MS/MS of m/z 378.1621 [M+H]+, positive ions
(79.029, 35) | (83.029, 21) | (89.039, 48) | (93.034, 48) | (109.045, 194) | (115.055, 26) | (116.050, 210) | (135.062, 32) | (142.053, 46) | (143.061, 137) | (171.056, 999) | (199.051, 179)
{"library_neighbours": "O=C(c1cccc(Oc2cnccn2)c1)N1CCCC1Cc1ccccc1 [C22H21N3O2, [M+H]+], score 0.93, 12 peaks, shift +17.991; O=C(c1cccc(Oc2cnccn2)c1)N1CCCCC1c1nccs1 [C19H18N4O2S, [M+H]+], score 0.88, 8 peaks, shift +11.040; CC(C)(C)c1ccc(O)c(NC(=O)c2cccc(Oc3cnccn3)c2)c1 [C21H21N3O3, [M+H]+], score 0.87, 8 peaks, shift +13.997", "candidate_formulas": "C9H28ClN9OS2 (+0.4 ppm), C22H20FN3O2 (+2.3 ppm), C16H28ClF4NS (-5.0 ppm), C19H24FN3O2S (-6.6 ppm), C18H16FN9 (+9.4 ppm); 95 CHNOPSFCl formulas within 10 ppm", "formula": "C22H20FN3O2", "fragments": "199.051 C11H7N2O2+; 135.062 C9H8F+; 109.045 C7H6F+; 89.039 C7H5+; 79.029 C4H3N2+", "smiles": "O=C(c1cccc(Oc2cnccn2)c1)N1CCCC1Cc1cccc(F)c1", "instrument": "Bruker timsTOF Pro 2", "collision_energy": "60 eV", "ccs": "188.1"}
